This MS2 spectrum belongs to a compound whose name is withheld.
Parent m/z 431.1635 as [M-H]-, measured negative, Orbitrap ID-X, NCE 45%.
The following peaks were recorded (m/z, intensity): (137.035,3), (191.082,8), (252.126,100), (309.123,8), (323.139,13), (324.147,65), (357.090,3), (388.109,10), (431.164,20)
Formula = C22H28N2O5S
Smiles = CCCOc1ccc(S(=O)(=O)Nc2ccc3c(c2)N(C(=O)COC)CCC3)cc1C
